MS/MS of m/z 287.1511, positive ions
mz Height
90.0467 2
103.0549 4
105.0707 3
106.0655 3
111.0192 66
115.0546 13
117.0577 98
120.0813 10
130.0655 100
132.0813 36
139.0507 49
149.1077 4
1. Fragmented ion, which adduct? [M+H]+
2. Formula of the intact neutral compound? C15H18N4O2
3. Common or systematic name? 5-ethoxy-N-{[(1R,2R)-2-(pyridin-3-yl)cyclopropyl]methyl}-1H-pyrazole-3-carboxamide
4. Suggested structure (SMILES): CCOc1cc(C(=O)NCC2CC2c2cccnc2)n[nH]1
5. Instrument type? Bruker timsTOF Pro 2
6. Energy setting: 40 eV
7. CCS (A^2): 174.7
